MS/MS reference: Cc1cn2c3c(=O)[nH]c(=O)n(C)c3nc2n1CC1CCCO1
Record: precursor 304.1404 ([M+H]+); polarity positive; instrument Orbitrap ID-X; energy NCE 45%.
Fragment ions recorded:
```text
Masse 43.0178, Int. 52 "C2H3O+"
Masse 55.0541, Int. 6 "C4H7+"
Masse 57.0697, Int. 13 "C4H9+"
Masse 67.0540, Int. 24 "C5H7+"
Masse 85.0646, Int. 24 "C5H9O+"
Masse 121.0645, Int. 8
Masse 149.0596, Int. 5
Masse 149.0819, Int. 14
Masse 177.0770, Int. 16
Masse 220.0829, Int. 100 "C9H10N5O2+"
Masse 232.0829, Int. 6 "C10H10N5O2+"
Masse 233.1396, Int. 22
Masse 261.1346, Int. 49
Masse 304.1404, Int. 58 "C14H18N5O3+"
```
